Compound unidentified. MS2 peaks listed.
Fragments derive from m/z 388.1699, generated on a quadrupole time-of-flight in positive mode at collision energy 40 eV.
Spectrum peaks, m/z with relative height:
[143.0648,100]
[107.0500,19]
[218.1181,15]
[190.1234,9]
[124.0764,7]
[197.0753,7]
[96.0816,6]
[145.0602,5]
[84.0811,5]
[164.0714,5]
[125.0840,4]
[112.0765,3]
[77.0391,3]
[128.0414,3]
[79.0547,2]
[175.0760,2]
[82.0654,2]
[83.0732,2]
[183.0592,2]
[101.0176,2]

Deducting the [M+H]+ adduct from the precursor gives 388.1699 - 1.0073 = 387.1626 Da.
95 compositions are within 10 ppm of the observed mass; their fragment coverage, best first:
C13H25N9OS2 +0.7 ppm, 100%
C15H20F3N7O2 -1.1 ppm, 100%
C16H24F2N5O2P -2.4 ppm, 100%
C20H25N3O3S +2.5 ppm, 97%
Although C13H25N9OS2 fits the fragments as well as C20H25N3O3S does, the formula is C20H25N3O3S (+2.5 ppm, RDBE 10).
Product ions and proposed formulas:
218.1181 C13H16NO2+, loss of C7H10N2OS
190.1234 C12H16NO+, loss of C8H10N2O2S
143.0648 C6H11N2S+, loss of C14H15NO3
124.0764 C7H10NO+, loss of C13H16N2O2S
107.0500 C7H7O+, loss of C13H19N3O2S
Substructures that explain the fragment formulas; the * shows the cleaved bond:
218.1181 *C1CCN(C(=O)COc2ccccc2)CC1
143.0648 *Nc1nc(C(C)C)cs1
124.0764 *CC(=O)N1CCC(*)CC1
107.0500 *COc1ccccc1
The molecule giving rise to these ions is CC(C)c1csc(NC(=O)C2CCN(C(=O)COc3ccccc3)CC2)n1 (C20H25N3O3S).
